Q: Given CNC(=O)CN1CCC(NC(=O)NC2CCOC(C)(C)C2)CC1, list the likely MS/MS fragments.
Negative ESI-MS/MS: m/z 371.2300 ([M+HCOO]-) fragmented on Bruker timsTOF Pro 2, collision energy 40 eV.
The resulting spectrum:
tall (over 30%): [170.130 [C8H16N3O-]]
medium (5 to 30%): [325.227 [C16H29N4O3-],325.233]
Collision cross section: 197.9
